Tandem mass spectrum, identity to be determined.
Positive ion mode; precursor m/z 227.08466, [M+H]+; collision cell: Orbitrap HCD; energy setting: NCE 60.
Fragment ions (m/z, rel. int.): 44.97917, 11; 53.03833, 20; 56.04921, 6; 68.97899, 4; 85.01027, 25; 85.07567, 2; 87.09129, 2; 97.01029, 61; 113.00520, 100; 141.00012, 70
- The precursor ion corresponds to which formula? C10H15N2O2S+
- Fragment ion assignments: 141.00012 C6H5O2S+; 113.00520 C5H5OS+; 97.01029 C5H5S+; 85.01027 C4H5S+; 56.04921 C3H6N+; 53.03833 C4H5+
- What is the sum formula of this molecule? C10H14N2O2S
- Ring/double-bond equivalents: 5
- Annotation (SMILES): O=C(O)c1ccc(CN2CCNCC2)s1
- Identity: 5-(piperazin-1-ylmethyl)thiophene-2-carboxylic acid
